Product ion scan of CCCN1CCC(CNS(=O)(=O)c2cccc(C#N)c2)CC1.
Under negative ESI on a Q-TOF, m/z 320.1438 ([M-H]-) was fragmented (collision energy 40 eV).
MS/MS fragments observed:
89.0268	25
102.0346	94
117.0463	83
120.9990	28
148.9939	47
165.9969	100
256.1822	87
320.1452	55
Ion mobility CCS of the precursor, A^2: 183.6
